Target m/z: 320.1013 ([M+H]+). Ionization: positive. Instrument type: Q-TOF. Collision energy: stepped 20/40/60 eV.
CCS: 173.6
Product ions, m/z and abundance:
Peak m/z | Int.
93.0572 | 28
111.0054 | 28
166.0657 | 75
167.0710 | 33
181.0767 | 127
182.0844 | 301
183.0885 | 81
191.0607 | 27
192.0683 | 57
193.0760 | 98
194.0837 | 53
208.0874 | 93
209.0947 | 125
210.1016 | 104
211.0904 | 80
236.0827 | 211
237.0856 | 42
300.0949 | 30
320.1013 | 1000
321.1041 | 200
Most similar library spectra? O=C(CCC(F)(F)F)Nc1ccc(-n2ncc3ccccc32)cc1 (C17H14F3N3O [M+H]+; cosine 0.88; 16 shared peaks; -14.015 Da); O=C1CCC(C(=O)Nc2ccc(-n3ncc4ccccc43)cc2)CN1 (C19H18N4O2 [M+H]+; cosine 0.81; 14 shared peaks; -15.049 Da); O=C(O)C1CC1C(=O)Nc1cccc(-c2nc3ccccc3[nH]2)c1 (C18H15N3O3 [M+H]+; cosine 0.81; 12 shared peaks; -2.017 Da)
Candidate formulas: C10H20ClF2N3O2S (+2.3 ppm), C16H12F3N3O (+2.4 ppm), C10H23ClFN3OS2 (-4.7 ppm), C13H16F3N3OS (-8.1 ppm); 61 CHNOPSFCl formulas within 10 ppm
What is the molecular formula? C16H12F3N3O
Assign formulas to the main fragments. 236.0827 C14H10N3O+; 210.1016 C13H12N3+; 193.0760 C13H9N2+
DBE: 11
Which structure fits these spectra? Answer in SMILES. O=C(CC(F)(F)F)Nc1ccc(-n2ncc3ccccc32)cc1
